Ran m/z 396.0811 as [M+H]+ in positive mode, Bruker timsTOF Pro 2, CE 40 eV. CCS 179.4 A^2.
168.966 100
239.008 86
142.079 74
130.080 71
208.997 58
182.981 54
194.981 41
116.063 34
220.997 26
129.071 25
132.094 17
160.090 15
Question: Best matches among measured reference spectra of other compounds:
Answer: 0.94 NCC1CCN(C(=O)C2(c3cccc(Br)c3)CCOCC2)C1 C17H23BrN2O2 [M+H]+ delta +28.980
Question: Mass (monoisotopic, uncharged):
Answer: 395.0732
Question: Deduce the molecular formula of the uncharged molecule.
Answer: C18H22BrNO4
Question: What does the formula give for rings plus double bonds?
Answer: 8
Question: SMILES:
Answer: O=C(O)C1CCN(C(=O)C2(c3cccc(Br)c3)CCOCC2)CC1
